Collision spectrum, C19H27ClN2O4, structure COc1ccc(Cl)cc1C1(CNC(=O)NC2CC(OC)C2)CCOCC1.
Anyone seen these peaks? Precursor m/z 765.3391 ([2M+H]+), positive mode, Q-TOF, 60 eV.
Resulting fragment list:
**Big peaks (>30%)** 221.0709 193.0407
**Mid-size peaks (5-30%)** 102.0902 239.0785 239.0833
**Small peaks (<5%)** 187.1090 325.1568
Collision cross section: 275.2
